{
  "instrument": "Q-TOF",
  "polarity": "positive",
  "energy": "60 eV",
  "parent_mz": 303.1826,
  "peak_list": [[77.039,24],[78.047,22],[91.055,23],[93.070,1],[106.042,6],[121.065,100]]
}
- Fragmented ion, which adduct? [M+H]+
- Molecular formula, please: C16H22N4O2
- Structure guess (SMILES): COc1ccc(CN2CCCN(c3nnc(C)o3)CC2)cc1
